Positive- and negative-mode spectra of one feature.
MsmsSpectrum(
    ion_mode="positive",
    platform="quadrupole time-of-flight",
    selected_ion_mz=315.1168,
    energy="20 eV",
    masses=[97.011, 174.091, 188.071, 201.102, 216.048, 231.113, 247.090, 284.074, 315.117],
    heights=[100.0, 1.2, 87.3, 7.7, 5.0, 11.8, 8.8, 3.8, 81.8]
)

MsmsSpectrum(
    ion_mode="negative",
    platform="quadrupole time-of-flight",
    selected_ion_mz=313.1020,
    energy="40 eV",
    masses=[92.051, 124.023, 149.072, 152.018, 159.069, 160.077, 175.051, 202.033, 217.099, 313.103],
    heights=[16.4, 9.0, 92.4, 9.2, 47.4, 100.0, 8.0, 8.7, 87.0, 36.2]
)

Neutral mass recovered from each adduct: 314.1095 from 315.1168 as [M+H]+; 314.1093 from 313.1020 as [M-H]-.
formula: C17H18N2O2S
fragments: from the [M+H]+ precursor, 247.090 C13H15N2OS+, 231.113 C13H15N2O2+, 201.102 C12H13N2O+, 188.071 C11H10NO2+, 97.011 C5H5S+
smiles: CN(Cc1ccsc1)C(=O)c1cccc(NC(=O)C2CC2)c1
